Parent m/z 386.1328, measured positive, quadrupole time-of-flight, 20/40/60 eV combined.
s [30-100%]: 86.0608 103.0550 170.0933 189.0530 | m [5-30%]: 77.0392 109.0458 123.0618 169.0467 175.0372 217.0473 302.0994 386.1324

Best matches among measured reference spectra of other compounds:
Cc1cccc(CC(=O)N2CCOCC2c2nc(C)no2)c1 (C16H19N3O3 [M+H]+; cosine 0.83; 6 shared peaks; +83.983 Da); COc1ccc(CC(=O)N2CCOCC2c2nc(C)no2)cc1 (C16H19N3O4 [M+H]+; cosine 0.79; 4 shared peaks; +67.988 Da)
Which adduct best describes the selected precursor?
[M+H]+
Formula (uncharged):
C17H18F3N3O4
Major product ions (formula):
302.0994 C14H15F3NO3+, 217.0473 C10H8F3O2+, 189.0530 C9H8F3O+, 175.0372 C8H6F3O+, 86.0608 C4H8NO+
Canonical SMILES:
Cc1noc(C2COCCN2C(=O)CCc2ccccc2OC(F)(F)F)n1
